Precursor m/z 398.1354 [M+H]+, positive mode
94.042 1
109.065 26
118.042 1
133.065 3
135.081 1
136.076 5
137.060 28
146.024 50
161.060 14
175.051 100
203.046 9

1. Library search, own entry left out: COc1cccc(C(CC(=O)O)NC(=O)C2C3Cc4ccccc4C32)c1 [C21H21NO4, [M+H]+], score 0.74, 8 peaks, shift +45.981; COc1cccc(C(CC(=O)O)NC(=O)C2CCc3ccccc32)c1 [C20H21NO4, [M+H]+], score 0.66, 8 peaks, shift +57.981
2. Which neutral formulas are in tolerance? C20H25ClFNO2S (+0.7 ppm), C20H19N3O6 (+1.9 ppm), C12H24Cl2F3N5O2 (+5.6 ppm), C17H23N3O6S (-6.6 ppm); 142 CHNOPSFCl formulas within 10 ppm
3. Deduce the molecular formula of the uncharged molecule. C20H19N3O6
4. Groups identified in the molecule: carboxylic acid, amide, methoxy, benzene ring, pyrimidine
5. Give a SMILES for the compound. COc1cccc(C(CC(=O)O)NC(=O)Cn2c(=O)[nH]c3ccccc3c2=O)c1
6. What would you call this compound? 3-[2-(2,4-dioxo-1,2,3,4-tetrahydroquinazolin-3-yl)acetamido]-3-(3-methoxyphenyl)propanoic acid
7. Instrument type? Bruker timsTOF Pro 2
8. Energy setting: 40 eV
9. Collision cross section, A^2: 193.1
